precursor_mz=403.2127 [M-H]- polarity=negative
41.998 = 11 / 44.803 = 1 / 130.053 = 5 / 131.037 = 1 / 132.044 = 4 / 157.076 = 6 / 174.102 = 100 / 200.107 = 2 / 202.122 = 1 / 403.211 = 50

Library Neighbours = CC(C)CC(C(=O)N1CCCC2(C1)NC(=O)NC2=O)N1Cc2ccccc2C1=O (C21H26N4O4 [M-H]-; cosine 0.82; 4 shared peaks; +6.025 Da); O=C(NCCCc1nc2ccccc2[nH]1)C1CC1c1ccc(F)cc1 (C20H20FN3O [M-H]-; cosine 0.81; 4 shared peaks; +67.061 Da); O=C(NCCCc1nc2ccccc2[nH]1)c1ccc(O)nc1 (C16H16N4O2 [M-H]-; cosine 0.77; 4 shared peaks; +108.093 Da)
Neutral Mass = 404.2212
Formula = C24H28N4O2
Fragments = 174.102 C10H12N3-; 157.076 C10H9N2-; 41.998 CNO-
Rdbe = 13
Smiles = CC(C)CC(C(=O)NCCCc1nc2ccccc2[nH]1)N1Cc2ccccc2C1=O
Name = N-[3-(1H-benzimidazol-2-yl)propyl]-4-methyl-2-(1-oxo-1,3-dihydro-2H-isoindol-2-yl)pentanamide
Instrument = Orbitrap ID-X
Collision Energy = merged NCE 20/45/60
